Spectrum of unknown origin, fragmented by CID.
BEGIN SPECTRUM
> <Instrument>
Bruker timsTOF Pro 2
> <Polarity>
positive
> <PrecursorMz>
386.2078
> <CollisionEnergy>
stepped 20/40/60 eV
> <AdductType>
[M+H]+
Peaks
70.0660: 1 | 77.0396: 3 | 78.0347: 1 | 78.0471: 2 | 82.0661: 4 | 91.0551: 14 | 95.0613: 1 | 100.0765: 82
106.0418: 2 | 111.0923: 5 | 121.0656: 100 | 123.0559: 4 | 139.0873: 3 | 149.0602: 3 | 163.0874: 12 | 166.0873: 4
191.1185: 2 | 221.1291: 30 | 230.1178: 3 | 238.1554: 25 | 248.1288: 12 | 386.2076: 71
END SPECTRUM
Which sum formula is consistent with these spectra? C21H27N3O4. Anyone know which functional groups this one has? amide; methoxy; benzene ring. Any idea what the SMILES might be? COc1cccc(CC(=O)NC2(c3nc(C4CCCC4)no3)CCOCC2)c1.
